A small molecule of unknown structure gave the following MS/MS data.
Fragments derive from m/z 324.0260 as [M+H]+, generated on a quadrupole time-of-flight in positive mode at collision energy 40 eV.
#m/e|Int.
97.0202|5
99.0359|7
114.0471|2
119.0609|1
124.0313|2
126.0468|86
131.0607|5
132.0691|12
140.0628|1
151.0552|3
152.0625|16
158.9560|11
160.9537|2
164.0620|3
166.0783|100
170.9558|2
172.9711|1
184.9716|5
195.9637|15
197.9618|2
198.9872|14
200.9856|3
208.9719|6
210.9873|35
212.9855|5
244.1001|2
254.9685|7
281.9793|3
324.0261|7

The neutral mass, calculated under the [M+H]+ assumption, is 324.0260 - 1.0073 = 323.0187 Da.
Elemental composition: C12H11BrFN5, +1.7 ppm, RDBE 9.
Consistent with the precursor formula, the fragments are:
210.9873 C8H8BrN2+, loss of C4H4FN3
198.9872 C7H8BrN2+, loss of C5H4FN3
166.0783 C8H9FN3+, loss of C4H3BrN2
158.9560 C4H4BrN2+, loss of C8H8FN3
152.0625 C7H7FN3+, loss of C5H5BrN2
126.0468 C5H5FN3+, loss of C7H7BrN2
99.0359 C4H4FN2+, loss of C8H8BrN3
Solution: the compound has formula C12H11BrFN5 and SMILES c1(Br)cnc(C2CCCN2c2ncc(F)cn2)nc1.
